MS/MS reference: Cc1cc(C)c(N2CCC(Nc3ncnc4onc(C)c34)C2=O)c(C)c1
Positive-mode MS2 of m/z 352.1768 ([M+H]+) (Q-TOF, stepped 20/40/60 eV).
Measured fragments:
91.055 39
107.025 35
119.086 107 C9H11+
148.113 292 C10H14N+
158.097 58 C11H12N+
160.076 68 C10H10NO+
162.067 44 C8H8N3O+
177.077 30 C8H9N4O+
200.108 36 C13H14NO+
202.123 136 C13H16NO+
217.073 33 C10H9N4O2+
352.178 999 C19H22N5O2+
CCS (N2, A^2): 186.9
